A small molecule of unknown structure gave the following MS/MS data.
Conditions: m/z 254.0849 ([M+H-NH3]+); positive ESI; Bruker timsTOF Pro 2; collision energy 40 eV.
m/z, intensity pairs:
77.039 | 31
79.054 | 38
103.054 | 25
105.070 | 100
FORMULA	C12H18N2O3S
NAME	4-(2,5-dimethylbenzenesulfonamido)butanamide
SMILES	N(CCCC(N)=O)S(=O)(=O)c1cc(C)ccc1C
